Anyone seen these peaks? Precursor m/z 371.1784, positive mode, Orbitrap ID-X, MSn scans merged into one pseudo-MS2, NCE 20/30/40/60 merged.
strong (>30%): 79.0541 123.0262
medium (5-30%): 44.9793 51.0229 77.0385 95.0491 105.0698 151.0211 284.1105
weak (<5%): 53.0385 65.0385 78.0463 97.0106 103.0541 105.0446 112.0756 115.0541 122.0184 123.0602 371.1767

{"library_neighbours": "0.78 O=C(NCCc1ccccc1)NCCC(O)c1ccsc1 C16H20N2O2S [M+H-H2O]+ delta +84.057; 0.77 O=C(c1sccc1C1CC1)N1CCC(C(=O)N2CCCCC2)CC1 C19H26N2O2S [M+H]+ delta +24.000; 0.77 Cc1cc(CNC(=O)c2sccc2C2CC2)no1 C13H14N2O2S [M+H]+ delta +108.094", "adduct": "[M+H]+", "candidate_formulas": "C20H28ClFO3 (+0.1 ppm), C21H26N2O2S (-1.0 ppm), C13H28ClFN6OS (-1.8 ppm), C15H31ClN2O4S (+4.9 ppm); 34 CHNOPSFCl formulas within 5 ppm", "formula": "C21H26N2O2S", "precursor_ion": "C21H27N2O2S+", "fragments": "123.0262 C7H7S+; 105.0698 C8H9+; 79.0541 C6H7+", "rdbe": "10", "groups": "amide, tertiary amine, benzene ring, morpholine, thiophene", "smiles": "Cc1cccc(C(CNC(=O)c2sccc2C2CC2)N2CCOCC2)c1"}
